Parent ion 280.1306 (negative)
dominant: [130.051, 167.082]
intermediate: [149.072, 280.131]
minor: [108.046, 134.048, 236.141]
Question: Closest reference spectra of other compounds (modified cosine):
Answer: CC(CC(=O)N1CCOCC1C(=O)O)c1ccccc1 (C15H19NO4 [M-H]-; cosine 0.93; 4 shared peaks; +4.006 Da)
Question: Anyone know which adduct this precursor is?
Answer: [M-H]-
Question: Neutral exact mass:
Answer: 281.1376
Question: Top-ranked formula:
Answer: C13H19N3O4
Question: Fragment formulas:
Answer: 149.072 C8H9N2O-, 134.048 C7H6N2O-, 130.051 C5H8NO3-
Question: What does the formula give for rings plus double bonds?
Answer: 6
Question: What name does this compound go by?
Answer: 4-[2-(1,3,5-trimethyl-1H-pyrazol-4-yl)acetyl]morpholine-3-carboxylic acid
Question: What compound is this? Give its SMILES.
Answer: Cc1nn(C)c(C)c1CC(=O)N1CCOCC1C(=O)O
Question: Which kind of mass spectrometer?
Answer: Bruker timsTOF Pro 2
Question: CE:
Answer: 20/40/60 eV combined
Question: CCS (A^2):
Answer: 168.7
